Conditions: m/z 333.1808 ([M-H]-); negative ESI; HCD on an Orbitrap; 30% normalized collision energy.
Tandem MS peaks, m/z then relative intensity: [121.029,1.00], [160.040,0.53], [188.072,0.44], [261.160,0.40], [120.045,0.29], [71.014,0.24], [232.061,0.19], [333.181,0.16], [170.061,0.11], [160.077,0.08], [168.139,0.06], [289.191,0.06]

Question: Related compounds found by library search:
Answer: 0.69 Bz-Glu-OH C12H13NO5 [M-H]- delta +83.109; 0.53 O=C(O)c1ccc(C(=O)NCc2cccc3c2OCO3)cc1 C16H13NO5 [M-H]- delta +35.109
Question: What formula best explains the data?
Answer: C18H26N2O4
Question: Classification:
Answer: Carboxylic acids and derivatives / Amino acids, peptides, and analogues
Question: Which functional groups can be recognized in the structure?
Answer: carboxylic acid, amide, benzene ring
Question: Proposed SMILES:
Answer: c1ccc(C(=O)NC(CCC(=O)O)C(=O)N(CCC)CCC)cc1
Question: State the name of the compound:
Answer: proglumide
